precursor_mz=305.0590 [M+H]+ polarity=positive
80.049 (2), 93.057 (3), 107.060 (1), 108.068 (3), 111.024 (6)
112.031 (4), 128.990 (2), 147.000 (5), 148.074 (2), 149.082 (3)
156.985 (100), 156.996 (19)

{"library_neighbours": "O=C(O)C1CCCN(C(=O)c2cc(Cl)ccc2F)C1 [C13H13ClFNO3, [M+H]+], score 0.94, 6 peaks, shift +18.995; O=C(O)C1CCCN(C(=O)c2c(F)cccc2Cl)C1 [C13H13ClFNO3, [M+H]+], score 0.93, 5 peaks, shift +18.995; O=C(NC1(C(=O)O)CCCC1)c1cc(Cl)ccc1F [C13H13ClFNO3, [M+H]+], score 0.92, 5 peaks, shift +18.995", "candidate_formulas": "C17H9ClN4 (+0.5 ppm), C9H13ClN6O2S (+2.6 ppm), C7H18ClN4O3PS (-2.8 ppm), C9H15F3N2O2S2 (-3.2 ppm), C14H10ClFN4O (-3.3 ppm); 38 CHNOPSFCl formulas within 5 ppm", "formula": "C14H10ClFN4O", "fragments": "156.985 C7H3ClFO+", "smiles": "Cc1ccn2c(NC(=O)c3cc(F)ccc3Cl)nnc2c1", "name": "2-chloro-5-fluoro-N-{7-methyl-[1,2,4]triazolo[4,3-a]pyridin-3-yl}benzamide", "instrument": "Orbitrap ID-X", "collision_energy": "NCE 60"}
